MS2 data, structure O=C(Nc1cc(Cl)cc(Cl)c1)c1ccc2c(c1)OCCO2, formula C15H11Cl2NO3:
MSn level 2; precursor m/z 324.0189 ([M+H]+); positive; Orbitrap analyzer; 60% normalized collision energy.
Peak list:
163.0507, 14
163.0385, 100 "C9H7O3+"
123.0436, 25 "C7H7O2+"
107.0124, 17 "C6H3O2+"
